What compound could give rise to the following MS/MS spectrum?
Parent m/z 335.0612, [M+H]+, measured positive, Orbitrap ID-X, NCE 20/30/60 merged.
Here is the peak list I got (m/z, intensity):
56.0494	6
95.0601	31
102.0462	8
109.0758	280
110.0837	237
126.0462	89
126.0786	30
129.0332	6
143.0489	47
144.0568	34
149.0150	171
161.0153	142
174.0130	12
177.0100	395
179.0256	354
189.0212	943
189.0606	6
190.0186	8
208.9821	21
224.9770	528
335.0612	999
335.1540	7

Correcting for [M+H]+, the parent compound comes out at 335.0612 - 1.0073 = 334.0539 Da.
The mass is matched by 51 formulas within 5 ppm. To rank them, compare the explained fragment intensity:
C16H15ClN2O2S -1.1 ppm, 100%
C7H17ClFN6O2PS -1.4 ppm, 100%
C15H15N2O3PS -0.5 ppm, 96%
C11H12F2N4O4S -2.4 ppm, 95%
C9H14F4N4OS2 -1.8 ppm, 90%
Tie-break: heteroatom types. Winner C16H15ClN2O2S (-1.1 ppm, RDBE 10); runner-up C7H17ClFN6O2PS needs more element kinds.
Here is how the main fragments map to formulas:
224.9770 C10H6ClO2S+, loss of C6H10N2
161.0153 C10H6Cl+, loss of C6H10N2O2S
126.0462 C10H6+, loss of C6H10ClN2O2S
110.0837 C6H10N2+, loss of C10H6ClO2S
109.0758 C6H9N2+, loss of C10H7ClO2S
Formula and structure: C16H15ClN2O2S; n1(S(=O)(=O)c2ccc(Cl)c3ccccc23)cc(C)nc1CC
